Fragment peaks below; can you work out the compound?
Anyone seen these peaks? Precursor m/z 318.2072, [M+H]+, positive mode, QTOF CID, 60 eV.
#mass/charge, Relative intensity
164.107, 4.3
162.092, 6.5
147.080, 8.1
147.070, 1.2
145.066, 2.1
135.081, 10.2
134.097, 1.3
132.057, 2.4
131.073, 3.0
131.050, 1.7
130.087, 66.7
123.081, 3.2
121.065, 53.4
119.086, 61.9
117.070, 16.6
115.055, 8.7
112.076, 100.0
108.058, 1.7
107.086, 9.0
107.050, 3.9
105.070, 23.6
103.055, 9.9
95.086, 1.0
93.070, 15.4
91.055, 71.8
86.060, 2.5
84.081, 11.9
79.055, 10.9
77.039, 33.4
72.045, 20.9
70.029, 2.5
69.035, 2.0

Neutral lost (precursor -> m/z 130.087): C13H16O. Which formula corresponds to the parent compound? C19H27NO3. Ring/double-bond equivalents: 7. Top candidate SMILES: CCC(OC1CCCC1)C(=O)N1CCOc2ccc(C)cc2C1.
